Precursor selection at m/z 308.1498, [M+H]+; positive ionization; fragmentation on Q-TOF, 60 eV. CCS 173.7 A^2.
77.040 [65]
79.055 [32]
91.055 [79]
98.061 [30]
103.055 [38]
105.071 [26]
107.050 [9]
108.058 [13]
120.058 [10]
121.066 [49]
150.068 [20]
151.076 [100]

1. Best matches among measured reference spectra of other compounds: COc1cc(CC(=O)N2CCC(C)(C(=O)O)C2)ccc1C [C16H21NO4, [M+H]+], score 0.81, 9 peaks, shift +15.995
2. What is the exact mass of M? 307.1420
3. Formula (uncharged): C16H21NO5
4. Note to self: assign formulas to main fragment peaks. 151.076 C9H11O2+, 121.066 C8H9O+, 105.071 C8H9+, 103.055 C8H7+, 98.061 C5H8NO+, 91.055 C7H7+, 79.055 C6H7+, 77.040 C6H5+
5. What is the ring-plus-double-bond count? 7
6. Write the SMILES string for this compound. COc1cc(CCC(=O)N2CCC(C(=O)O)C2)cc(OC)c1
